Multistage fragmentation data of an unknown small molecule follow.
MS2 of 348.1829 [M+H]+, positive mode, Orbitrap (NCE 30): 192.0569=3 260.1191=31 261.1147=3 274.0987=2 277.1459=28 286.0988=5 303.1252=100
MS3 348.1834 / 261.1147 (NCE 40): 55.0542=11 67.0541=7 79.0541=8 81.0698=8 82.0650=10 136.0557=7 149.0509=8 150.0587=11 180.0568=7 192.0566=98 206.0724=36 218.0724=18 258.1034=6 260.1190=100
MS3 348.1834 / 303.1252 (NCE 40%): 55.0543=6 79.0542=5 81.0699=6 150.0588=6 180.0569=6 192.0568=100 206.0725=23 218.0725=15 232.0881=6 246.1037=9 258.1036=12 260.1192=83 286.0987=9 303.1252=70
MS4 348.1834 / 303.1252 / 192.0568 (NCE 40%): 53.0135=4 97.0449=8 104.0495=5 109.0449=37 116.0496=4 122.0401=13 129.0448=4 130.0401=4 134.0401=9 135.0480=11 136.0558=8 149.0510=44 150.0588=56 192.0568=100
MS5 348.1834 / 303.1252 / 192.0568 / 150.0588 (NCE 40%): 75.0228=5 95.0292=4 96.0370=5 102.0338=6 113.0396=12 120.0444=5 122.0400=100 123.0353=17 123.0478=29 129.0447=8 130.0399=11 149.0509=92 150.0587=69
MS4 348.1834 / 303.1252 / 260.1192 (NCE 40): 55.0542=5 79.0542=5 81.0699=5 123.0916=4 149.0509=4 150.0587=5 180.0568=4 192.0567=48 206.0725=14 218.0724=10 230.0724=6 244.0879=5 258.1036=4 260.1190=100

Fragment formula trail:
C17H23FN5O2+, minus C4H9NO gives C13H14FN4O+
C17H23FN5O2+, minus C2H7N gives C15H16FN4O2+, minus C6H9NO gives C9H7FN3O+, minus CNO gives C8H7FN2+
C17H23FN5O2+, minus C2H7N gives C15H16FN4O2+, minus CHNO gives C14H15FN3O+
FORMULA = C17H22FN5O2
SMILES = C1CN(C(=O)NCC)CCC1Cc1n[nH]c(=O)n1-c1ccccc1F
